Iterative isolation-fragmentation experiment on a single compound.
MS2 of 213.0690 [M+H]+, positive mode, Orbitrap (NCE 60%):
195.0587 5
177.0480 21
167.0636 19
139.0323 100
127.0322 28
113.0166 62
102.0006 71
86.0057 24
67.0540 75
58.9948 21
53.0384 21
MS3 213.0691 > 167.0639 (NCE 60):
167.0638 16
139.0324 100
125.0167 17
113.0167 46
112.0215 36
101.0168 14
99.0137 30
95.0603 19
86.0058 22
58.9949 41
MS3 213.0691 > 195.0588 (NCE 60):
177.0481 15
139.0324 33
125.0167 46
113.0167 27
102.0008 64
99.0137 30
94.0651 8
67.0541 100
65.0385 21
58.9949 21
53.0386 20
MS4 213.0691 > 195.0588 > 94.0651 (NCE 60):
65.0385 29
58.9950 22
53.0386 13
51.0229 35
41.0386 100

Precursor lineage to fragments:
C9H13N2O2S+ -(CH2O2)-> C8H11N2S+
C9H13N2O2S+ -(H2O)-> C9H11N2OS+ -(C3H3NOS)-> C6H8N+
Question: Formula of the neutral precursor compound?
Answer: C9H12N2O2S
Question: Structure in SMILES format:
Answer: O=C(O)C1CCCN(c2nccs2)C1
Question: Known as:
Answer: 1-(thiazol-2-yl)piperidine-3-carboxylic acid
